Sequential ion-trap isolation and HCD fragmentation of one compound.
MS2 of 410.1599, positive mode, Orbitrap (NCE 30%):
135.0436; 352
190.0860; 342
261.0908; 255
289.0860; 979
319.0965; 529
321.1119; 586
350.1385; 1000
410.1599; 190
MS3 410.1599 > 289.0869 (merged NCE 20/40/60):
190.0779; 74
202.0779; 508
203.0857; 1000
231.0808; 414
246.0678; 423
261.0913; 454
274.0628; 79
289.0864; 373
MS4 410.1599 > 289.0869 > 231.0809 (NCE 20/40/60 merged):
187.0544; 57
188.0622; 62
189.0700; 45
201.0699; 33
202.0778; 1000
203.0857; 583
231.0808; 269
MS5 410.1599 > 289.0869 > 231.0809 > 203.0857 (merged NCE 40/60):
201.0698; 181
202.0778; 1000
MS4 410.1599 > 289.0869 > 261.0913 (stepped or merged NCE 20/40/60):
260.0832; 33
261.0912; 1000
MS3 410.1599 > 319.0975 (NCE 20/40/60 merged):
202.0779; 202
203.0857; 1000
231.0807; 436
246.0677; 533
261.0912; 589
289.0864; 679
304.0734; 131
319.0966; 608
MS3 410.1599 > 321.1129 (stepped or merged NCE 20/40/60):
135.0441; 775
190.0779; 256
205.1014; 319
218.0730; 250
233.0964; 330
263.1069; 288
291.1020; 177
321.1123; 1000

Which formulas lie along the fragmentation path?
C23H24NO6+ -(C4H11NO3)-> C19H13O3+ -(C2H2O2)-> C17H11O+ -(CO)-> C16H11+
C23H24NO6+ -(C4H11NO3)-> C19H13O3+ -(CO)-> C18H13O2+
C23H24NO6+ -(C3H9NO2)-> C20H15O4+
C23H24NO6+ -(C3H7NO2)-> C20H17O4+
adduct: [M+H]+
formula: C23H23NO6
class: Hexahydrobenzophenanthridine alkaloids
name: Acetylcorynoline
smiles: CC(=O)OC1Cc2cc3c(cc2C2N(C)Cc4c(ccc5c4OCO5)C12C)OCO3
